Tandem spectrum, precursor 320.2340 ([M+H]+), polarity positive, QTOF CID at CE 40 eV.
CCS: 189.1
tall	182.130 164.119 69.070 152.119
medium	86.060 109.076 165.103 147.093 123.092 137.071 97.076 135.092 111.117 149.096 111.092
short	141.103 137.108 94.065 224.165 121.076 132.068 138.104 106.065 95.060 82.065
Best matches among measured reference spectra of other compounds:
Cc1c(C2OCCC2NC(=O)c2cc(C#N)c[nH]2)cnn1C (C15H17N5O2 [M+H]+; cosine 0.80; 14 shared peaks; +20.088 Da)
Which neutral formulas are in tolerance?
C18H29N3O2 (+2.3 ppm), C16H34NO3P (-2.8 ppm), C11H26FN9O (+7.2 ppm), C16H28F3N3 (+10.0 ppm); 10 CHNOPSFCl formulas within 10 ppm
Formula:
C18H29N3O2
List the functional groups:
amide, pyrazole
Elucidated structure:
C1COC(c2cn(C)nc2C)C1NC(=O)C1CC(C(C)(C)C)C1
